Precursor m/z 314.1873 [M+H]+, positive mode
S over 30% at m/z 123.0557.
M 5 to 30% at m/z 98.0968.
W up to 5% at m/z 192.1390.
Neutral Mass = 313.1790
Formula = C18H23N3O2
Precursor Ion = C18H24N3O2+
Groups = amide, benzene ring, piperidine, pyrazole
Smiles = CCc1cc(C(=O)N2CCC(COc3ccccc3)CC2)[nH]n1
Instrument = Bruker timsTOF Pro 2
Collision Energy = 40 eV
Ccs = 181.8
